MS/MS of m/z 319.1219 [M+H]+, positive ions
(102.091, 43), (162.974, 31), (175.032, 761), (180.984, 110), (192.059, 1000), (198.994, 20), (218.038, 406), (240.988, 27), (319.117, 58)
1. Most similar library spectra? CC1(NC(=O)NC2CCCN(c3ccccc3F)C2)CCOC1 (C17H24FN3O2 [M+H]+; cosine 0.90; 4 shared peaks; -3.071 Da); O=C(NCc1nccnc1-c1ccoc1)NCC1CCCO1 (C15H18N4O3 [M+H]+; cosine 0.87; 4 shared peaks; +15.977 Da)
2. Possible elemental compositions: C15H18N4O2S (-1.3 ppm), C7H20ClFN8OS (-2.2 ppm), C10H21F2N2O5P (-3.1 ppm), C7H17ClF2N8O2 (+4.8 ppm); 28 CHNOPSFCl formulas within 5 ppm
3. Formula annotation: C15H18N4O2S
4. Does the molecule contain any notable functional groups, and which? urea; thiophene
5. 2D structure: N(C(=O)NCc1nccnc1-c1cccs1)C1CCOCC1
6. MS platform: Orbitrap ID-X
7. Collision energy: NCE 20
